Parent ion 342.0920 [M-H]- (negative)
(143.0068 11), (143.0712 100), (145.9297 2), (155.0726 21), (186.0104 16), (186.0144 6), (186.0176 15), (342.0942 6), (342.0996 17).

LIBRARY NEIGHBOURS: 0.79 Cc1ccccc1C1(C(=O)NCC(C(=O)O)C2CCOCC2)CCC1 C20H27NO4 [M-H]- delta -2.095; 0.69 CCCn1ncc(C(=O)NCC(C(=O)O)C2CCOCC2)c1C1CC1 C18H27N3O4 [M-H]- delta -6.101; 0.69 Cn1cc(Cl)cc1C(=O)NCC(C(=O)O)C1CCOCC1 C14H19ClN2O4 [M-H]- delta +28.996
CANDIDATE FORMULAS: C16H19ClFNO4 (+1.8 ppm), C12H23FNO5PS (-7.5 ppm), C12H15ClFN7O2 (+9.6 ppm); 76 CHNOPSFCl formulas within 10 ppm
FORMULA: C16H19ClFNO4
FRAGMENTS: 186.0144 C8H6ClFNO-; 143.0712 C7H11O3-; 143.0068 C7H5ClF-
SMILES: Cc1ccc(C(=O)NCC(C(=O)O)C2CCOCC2)c(F)c1Cl
NAME: 3-[(3-chloro-2-fluoro-4-methylphenyl)formamido]-2-(oxan-4-yl)propanoic acid
INSTRUMENT: Bruker timsTOF Pro 2
COLLISION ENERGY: 40 eV
CCS: 183.6
